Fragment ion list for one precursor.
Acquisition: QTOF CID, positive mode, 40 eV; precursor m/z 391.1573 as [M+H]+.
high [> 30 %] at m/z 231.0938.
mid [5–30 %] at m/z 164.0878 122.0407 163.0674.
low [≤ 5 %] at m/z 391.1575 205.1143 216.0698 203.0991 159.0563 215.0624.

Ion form [M+H]+; neutral M computed as 391.1573 - 1.0073 = 390.1500.
Accurate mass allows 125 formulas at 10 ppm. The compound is C22H19FN4O2 (+2.1 ppm, 15 rings plus double bonds).
How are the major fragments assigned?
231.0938 C13H12FN2O+, loss of C9H8N2O
205.1143 C12H14FN2+, loss of C10H6N2O2
163.0674 C9H8FN2+, loss of C13H12N2O2
We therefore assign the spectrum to CC(C)c1c(C(=O)Nc2ccc(-c3cnco3)cc2)cnn1-c1ccc(F)cc1, a compound of formula C22H19FN4O2.
